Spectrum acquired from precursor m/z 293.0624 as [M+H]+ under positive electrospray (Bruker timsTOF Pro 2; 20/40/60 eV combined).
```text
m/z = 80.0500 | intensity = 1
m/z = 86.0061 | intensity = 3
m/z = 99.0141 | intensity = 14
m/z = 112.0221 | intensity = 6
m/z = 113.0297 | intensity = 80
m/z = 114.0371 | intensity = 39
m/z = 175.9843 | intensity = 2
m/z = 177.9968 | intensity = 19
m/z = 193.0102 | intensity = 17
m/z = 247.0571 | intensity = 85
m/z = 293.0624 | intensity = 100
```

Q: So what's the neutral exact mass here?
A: 292.0551
Q: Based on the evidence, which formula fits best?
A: C10H16N2O4S2
Q: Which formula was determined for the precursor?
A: C10H17N2O4S2+
Q: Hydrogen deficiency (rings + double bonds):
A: 4
Q: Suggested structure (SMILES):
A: CCc1ncc(S(=O)(=O)NC(C(=O)O)C(C)C)s1
